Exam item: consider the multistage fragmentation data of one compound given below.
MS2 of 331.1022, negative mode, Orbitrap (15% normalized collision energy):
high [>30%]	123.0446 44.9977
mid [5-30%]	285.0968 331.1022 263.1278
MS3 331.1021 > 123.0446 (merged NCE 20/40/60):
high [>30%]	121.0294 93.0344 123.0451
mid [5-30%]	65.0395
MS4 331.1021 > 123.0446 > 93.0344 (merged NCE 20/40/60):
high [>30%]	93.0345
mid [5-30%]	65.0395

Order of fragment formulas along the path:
C14H19O9- -(C7H12O7)-> C7H7O2- -(CH2O)-> C6H5O-
Question: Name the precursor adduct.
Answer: [M+HCOO]-
Question: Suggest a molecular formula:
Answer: C13H18O7
Question: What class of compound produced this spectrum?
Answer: Organooxygen compounds / Carbohydrates and carbohydrate conjugates
Question: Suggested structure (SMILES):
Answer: OCc1ccccc1OC1OC(CO)C(O)C(O)C1O
Question: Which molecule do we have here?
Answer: salicin
